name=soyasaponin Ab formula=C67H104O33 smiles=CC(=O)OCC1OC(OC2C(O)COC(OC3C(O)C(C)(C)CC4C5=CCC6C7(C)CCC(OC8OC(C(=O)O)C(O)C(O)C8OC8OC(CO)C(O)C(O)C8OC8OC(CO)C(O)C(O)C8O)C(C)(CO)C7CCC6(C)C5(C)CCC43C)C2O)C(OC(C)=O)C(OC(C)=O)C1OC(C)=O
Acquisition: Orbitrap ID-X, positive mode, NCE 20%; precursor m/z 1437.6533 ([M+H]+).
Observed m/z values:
strong (>30%): 331.1024 169.0491 109.0279 271.0813
medium (5-30%): 127.0383 439.3585 457.3673 211.0599 421.3468 163.0596 97.0281
